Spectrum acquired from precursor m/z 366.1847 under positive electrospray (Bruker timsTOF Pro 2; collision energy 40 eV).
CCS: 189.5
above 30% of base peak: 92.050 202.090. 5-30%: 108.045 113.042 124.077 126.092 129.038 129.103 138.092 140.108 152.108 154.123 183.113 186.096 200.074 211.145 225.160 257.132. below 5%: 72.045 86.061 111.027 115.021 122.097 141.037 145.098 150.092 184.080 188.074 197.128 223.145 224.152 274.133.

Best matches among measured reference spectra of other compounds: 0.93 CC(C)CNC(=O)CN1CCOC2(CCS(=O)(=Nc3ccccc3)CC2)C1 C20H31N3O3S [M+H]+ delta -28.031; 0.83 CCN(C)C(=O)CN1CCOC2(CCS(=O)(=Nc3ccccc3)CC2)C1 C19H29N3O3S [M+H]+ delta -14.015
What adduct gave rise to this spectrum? [M+H]+
Candidate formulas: C18H27N3O3S (+0.3 ppm), C19H20FN7 (+2.7 ppm), C16H32NO4PS (-4.2 ppm), C14H26F2N5O2P (-4.9 ppm); 52 CHNOPSFCl formulas within 10 ppm
Predicted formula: C18H27N3O3S
Which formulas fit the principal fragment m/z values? 202.090 C9H16NO2S+, 152.108 C9H14NO+, 129.103 C6H13N2O+, 124.077 C7H10NO+, 92.050 C6H6N+
What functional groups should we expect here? amide; tertiary amine; benzene ring; morpholine
Molecular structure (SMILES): CCNC(=O)CN1CCOC2(CCS(=O)(=Nc3ccccc3)CC2)C1
Compound: N-ethyl-2-[9-oxo-9-(phenylimino)-1-oxa-9lambda6-thia-4-azaspiro[5.5]undecan-4-yl]acetamide
